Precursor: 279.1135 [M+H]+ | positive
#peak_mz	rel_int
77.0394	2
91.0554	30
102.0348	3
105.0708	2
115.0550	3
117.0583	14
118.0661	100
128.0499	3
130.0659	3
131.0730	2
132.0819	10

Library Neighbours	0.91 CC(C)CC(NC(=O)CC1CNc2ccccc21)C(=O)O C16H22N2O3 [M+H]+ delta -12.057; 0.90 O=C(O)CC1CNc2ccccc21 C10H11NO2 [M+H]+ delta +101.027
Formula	C17H14N2O2
Smiles	N#Cc1ccc(OCC(=O)N2CCc3ccccc32)cc1
Instrument	Bruker timsTOF Pro 2
Collision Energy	60 eV
Ccs	171.3
